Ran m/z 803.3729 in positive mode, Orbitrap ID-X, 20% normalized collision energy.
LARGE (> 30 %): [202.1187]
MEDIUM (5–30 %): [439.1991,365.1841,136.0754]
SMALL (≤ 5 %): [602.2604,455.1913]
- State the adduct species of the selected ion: [M+H]+
- Formula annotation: C40H50N8O10
- Assign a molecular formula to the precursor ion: C40H51N8O10+
- Determine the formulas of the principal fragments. 602.2604 C32H36N5O7+, 202.1187 C8H16N3O3+, 136.0754 C8H10NO+
- Are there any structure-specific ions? 136.0754 = tyrosine immonium
- Likely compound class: Carboxylic acids and derivatives / Amino acids, peptides, and analogues
- Propose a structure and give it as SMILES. O=C(NC(Cc1ccccc1)C(=O)NCC(=O)NC(Cc1ccc(O)cc1)C(=O)N1CCCC1C(=O)NC(CO)C(N)=O)C(C)NC(=O)C(N)Cc1ccc(O)cc1
- What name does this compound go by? Dermorphin
- Producer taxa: Agalychnis callidryas
